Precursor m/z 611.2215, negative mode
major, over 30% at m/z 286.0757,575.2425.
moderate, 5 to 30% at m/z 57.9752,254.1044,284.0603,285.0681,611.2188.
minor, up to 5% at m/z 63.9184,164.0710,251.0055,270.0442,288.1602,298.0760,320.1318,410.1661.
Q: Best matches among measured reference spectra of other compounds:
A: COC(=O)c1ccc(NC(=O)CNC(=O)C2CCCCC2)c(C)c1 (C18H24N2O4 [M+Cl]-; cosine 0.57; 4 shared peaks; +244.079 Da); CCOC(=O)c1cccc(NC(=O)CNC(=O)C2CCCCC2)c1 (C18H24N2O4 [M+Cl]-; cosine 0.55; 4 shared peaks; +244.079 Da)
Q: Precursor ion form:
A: [M+Cl]-
Q: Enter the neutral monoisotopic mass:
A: 576.2519
Q: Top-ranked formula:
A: C30H36N6O4S
Q: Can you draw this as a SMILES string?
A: CCOC(=O)c1cccc(NC(=O)CCCCCCCSc2nnc(Cc3nn(C)c(=O)c4ccccc34)n2C)c1
Q: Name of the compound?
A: IL-15-IN-1
Q: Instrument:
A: Orbitrap ID-X
Q: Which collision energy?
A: stepped or merged NCE 20/30/60
